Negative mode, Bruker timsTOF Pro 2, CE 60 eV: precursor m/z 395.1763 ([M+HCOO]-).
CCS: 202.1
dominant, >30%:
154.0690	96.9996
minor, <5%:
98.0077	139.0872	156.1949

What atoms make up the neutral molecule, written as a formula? C17H26N4O2S
Assigned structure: CC(C)(C)c1csc(CCNC(=O)N2CC(=O)N(CC3CC3)C2)n1
Q: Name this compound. N-[2-(4-tert-butyl-1,3-thiazol-2-yl)ethyl]-3-(cyclopropylmethyl)-4-oxoimidazolidine-1-carboxamide
